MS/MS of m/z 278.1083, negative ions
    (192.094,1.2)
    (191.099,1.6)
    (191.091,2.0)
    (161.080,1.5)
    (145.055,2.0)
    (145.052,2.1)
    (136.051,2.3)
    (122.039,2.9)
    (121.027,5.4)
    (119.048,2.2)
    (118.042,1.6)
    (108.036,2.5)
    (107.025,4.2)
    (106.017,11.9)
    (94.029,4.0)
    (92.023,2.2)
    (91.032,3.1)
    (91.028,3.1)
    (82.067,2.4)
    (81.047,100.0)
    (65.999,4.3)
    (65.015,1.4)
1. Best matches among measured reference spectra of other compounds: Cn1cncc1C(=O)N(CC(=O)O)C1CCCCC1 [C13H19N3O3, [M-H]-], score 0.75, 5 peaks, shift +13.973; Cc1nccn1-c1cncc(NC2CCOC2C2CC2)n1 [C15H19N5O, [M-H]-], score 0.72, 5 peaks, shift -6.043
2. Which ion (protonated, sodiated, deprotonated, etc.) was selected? [M-H]-
3. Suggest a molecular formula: C12H17N5OS
4. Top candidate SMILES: c1(C2OCCC2Nc2nc(CC)ns2)cnn(C)c1
5. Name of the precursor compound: rac-3-ethyl-N-[(2R,3S)-2-(1-methyl-1H-pyrazol-4-yl)oxolan-3-yl]-1,2,4-thiadiazol-5-amine
6. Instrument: Bruker timsTOF Pro 2
7. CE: 60 eV
8. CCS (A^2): 167.0
